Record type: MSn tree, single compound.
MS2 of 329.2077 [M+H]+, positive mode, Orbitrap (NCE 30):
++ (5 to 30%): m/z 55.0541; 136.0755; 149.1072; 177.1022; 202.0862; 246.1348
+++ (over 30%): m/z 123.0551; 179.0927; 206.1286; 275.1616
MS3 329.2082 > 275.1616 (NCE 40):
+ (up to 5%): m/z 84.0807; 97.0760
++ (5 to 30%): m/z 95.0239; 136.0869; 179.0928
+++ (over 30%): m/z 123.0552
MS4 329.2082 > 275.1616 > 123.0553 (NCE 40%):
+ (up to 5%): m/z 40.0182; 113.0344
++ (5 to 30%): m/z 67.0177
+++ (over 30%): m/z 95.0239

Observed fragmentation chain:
C17H25N6O+ -(C4H6)-> C13H19N6O+ -(C7H12N4)-> C6H7N2O+
FORMULA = C17H24N6O
SMILES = CCn1nccc1C(=O)N1CCCCC1c1nncn1CC1CC1
NAME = 2-[4-(CYCLOPROPYLMETHYL)-4H-1,2,4-TRIAZOL-3-YL]-1-(1-ETHYL-1H-PYRAZOLE-5-CARBONYL)PIPERIDINE
